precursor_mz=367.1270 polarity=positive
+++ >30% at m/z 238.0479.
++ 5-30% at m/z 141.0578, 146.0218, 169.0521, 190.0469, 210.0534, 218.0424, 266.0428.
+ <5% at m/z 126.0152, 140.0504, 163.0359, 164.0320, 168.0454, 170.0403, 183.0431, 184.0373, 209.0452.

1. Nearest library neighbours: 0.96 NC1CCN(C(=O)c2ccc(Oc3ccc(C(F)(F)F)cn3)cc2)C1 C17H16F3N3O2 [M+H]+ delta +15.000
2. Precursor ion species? [M+H]+
3. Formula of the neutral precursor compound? C18H17F3N2O3
4. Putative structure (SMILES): C(F)(F)(F)c1ccc(Oc2ccc(C(=O)NC3CCOCC3)cc2)nc1
5. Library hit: N-(oxan-4-yl)-4-{[5-(trifluoromethyl)pyridin-2-yl]oxy}benzamide
6. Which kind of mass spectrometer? Bruker timsTOF Pro 2
7. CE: 60 eV
8. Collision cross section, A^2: 190.6
